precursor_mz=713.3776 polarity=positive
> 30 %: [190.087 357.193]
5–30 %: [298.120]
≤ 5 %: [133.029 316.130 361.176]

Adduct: [2M+H]+
Formula: C19H24N4O3
Fragments: 357.193 C19H25N4O3+; 298.120 C16H16N3O3+; 190.087 C11H12NO2+
Rdbe: 10
Groups: amide, benzene ring, piperidine
Smiles: CCN(C)C(=O)c1cccc(C(=O)N2CCC(c3nc(C)no3)CC2)c1
Instrument: Bruker timsTOF Pro 2
Collision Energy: 20/40/60 eV combined
Ccs: 262.8
